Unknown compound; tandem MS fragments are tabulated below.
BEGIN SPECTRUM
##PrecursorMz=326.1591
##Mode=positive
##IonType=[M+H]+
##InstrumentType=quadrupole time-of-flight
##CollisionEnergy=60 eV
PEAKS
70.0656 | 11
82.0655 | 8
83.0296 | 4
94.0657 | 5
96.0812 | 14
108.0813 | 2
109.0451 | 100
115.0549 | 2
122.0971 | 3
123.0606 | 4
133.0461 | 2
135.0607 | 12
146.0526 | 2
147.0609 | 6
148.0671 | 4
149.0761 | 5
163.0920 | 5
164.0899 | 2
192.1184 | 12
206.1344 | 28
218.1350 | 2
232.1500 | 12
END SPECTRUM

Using [M+H]+, the arithmetic 326.1591 - 1.0073 gives 325.1518 Da for M.
Of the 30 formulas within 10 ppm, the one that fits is C17H24FNO2S (+2.0 ppm, RDBE 6).
So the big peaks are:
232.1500 C15H19FN+, loss of C2H6O2S
206.1344 C13H17FN+, loss of C4H8O2S
192.1184 C12H15FN+, loss of C5H10O2S
135.0607 C9H8F+, loss of C8H17NO2S
109.0451 C7H6F+, loss of C10H19NO2S; fluorobenzyl
96.0812 C6H10N+, loss of C11H15FO2S
70.0656 C4H8N+, loss of C13H17FO2S
Our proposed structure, O=S1(=O)CCCC1CN1CCC(Cc2ccc(F)cc2)CC1, matches the formula C17H24FNO2S.
